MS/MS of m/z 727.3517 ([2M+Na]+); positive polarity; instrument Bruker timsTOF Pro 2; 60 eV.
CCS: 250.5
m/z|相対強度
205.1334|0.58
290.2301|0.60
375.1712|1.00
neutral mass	352.1821
formula	C18H28N2O3S
smiles	Cc1cccc(CS(=O)(=O)N2CCCC(CNC(=O)C(C)C)C2)c1
name	2-methyl-N-({1-[(3-methylphenyl)methanesulfonyl]piperidin-3-yl}methyl)propanamide
